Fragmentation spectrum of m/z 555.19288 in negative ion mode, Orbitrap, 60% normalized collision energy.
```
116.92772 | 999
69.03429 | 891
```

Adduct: [M+Cl]-
Neutral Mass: 520.2228
Candidate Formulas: C29H33ClN4O3 (-1.2 ppm), C28H37ClO7 (+1.3 ppm), C18H38ClFN6O6S (-2.2 ppm), C21H39F2O10P (-2.7 ppm), C19H34ClFN10O2S (-4.7 ppm); 175 CHNOPSFCl formulas within 5 ppm
Formula: C28H37ClO7
Class: Steroids and steroid derivatives / Pregnane steroids
Name: Beclomethasone dipropionate
Smiles: CCC(=O)OCC(=O)C1(OC(=O)CC)C(C)CC2C3CCC4=CC(=O)C=CC4(C)C3(Cl)C(O)CC21C
